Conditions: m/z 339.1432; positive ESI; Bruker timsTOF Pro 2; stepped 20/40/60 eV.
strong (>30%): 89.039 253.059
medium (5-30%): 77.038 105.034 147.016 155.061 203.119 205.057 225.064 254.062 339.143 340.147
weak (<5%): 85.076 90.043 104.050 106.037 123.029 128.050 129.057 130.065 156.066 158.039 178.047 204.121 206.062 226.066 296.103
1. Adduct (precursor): [M+H]+
2. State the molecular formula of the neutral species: C16H17F3N4O
3. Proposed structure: O=C(c1ccc(Cn2ccc(C(F)(F)F)n2)cc1)N1CCNCC1
